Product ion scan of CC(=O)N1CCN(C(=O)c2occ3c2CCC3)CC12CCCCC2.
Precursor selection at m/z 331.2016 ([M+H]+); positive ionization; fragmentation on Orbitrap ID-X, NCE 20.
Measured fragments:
mass=85.076;height=14
mass=86.060;height=38
mass=87.055;height=52
mass=95.085;height=6
mass=129.066;height=21
mass=135.044;height=21
mass=138.128;height=13
mass=177.102;height=36
mass=178.086;height=24
mass=179.154;height=60
mass=195.113;height=23
mass=203.143;height=5
mass=219.113;height=19
mass=237.123;height=100
mass=246.149;height=66
mass=331.202;height=56
